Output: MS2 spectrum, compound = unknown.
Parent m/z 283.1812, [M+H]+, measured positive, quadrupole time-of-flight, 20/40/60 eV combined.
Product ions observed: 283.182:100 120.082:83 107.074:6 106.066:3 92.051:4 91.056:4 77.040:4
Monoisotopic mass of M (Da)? 282.1732
Elemental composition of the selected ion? C18H23N2O+
For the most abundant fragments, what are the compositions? 120.082 C8H10N+; 107.074 C7H9N+; 92.051 C6H6N+
Give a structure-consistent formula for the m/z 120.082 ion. C8H10N+
For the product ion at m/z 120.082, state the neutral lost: C10H13NO
Substructure-indicative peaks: 91.056 = benzyl/tropylium, 77.040 = phenyl
Proposed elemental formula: C18H22N2O
What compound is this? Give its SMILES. CCC(C(=O)NCCc1ccc(C)nc1)c1ccccc1
